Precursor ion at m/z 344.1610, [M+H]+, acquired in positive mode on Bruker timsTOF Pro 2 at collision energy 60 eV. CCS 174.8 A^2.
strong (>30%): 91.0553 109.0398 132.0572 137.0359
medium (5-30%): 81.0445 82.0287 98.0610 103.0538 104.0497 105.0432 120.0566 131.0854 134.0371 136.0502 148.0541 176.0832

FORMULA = C18H21N3O4
GROUPS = carboxylic acid; amide; benzene ring; morpholine; pyrazole
SMILES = O1CCN(C(=O)c2c(C(=O)O)cnn2C)CC1CCc1ccccc1
